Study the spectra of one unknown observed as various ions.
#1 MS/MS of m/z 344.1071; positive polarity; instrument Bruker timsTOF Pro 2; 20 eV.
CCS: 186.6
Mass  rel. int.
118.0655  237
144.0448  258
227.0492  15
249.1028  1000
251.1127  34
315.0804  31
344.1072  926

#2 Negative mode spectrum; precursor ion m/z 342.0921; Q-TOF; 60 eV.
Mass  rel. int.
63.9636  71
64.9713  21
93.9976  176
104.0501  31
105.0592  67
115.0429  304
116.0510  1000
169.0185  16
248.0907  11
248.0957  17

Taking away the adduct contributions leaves 343.0998 from 344.1071 as [M+H]+, 343.0994 from 342.0921 as [M-H]-.
Formula	C17H17N3O3S
Fragments	from the [M-H]- precursor, 116.0510 C8H6N-; 115.0429 C8H5N-; 105.0592 C7H7N-; 93.9976 CH4NO2S-; 63.9636 O2S-
Smiles	CNS(=O)(=O)c1cc(NC(=O)c2ccc3[nH]ccc3c2)ccc1C
